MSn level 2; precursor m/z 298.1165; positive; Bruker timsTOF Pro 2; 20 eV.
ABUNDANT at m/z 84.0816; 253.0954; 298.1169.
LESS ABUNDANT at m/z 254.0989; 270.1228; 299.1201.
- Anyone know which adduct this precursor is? [M+H]+
- Which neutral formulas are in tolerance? C14H14F3N3O (+1.1 ppm), C11H24ClN3S2 (-2.7 ppm), C10H16N7O2P (-3.7 ppm), C14H20ClN3S (+8.7 ppm); 31 CHNOPSFCl formulas within 10 ppm
- What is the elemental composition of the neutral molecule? C14H14F3N3O
- Which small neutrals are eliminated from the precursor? CO (carbon monoxide) to 270.1228, CH3NO (formamide (or NH3 + CO)) to 253.0954
- Groups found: lactam, aniline nitrogen, nitrile, benzene ring, trifluoromethyl
- Please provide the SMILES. N#Cc1ccc(NC2CCCCNC2=O)cc1C(F)(F)F
